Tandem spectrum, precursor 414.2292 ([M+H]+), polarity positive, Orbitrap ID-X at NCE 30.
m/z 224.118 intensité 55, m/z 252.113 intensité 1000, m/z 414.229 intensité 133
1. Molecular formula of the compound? C25H27N5O
2. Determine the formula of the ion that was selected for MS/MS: C25H28N5O+
3. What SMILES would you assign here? O=C(c1cccc(-c2nccnc2N2CCCC2)c1)N1CCN(c2ccccc2)CC1
4. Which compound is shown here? 2-[3-(4-PHENYLPIPERAZINE-1-CARBONYL)PHENYL]-3-(PYRROLIDIN-1-YL)PYRAZINE
